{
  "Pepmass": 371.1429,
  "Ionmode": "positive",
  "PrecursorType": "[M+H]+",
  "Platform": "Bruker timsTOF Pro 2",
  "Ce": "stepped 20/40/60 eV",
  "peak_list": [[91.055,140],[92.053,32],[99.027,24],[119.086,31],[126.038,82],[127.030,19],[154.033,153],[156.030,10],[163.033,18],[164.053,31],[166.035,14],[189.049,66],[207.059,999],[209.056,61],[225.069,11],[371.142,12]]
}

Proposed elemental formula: C20H22N2O3S. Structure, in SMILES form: CCC(C(=O)OC(C)c1nc2sc(C)c(C)c2c(=O)[nH]1)c1ccccc1.
